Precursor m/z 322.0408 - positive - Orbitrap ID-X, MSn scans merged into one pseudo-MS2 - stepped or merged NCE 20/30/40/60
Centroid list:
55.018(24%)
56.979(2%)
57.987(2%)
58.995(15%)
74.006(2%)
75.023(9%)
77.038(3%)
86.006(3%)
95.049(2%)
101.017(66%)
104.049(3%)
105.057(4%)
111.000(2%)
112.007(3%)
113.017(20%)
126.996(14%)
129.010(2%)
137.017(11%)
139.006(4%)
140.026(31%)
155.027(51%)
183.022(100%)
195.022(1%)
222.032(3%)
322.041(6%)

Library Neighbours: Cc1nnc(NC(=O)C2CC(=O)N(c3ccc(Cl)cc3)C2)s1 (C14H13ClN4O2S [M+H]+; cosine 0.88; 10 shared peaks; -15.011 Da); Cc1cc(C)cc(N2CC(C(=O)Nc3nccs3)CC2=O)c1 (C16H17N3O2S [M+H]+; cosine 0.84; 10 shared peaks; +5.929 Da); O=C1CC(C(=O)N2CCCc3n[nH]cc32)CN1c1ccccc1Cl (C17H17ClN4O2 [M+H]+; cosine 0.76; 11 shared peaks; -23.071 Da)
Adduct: [M+H]+
Neutral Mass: 321.0339
Formula: C14H12ClN3O2S
Fragments: 183.022 C7H7N2O2S+, 155.027 C6H7N2OS+, 140.026 C7H7ClN+, 137.017 C6H5N2S+, 126.996 C4H3N2OS+, 113.017 C4H5N2S+, 101.017 C3H5N2S+, 55.018 C3H3O+
Smiles: O=C(Nc1nccs1)C1CC(=O)N(c2cccc(Cl)c2)C1
